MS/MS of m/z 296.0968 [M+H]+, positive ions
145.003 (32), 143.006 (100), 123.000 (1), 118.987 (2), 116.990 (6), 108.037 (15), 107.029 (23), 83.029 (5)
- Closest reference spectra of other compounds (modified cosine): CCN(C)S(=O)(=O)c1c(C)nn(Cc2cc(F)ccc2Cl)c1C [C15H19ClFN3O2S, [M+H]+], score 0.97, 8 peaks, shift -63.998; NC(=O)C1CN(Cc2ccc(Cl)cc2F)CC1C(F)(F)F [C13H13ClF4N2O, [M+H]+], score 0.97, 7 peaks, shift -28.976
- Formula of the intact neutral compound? C14H15ClFN3O
- Compound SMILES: n1nc(C)oc1CN(Cc1c(F)cccc1Cl)C1CC1
- MS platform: Bruker timsTOF Pro 2
- Which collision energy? 60 eV
- Collision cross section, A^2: 161.3
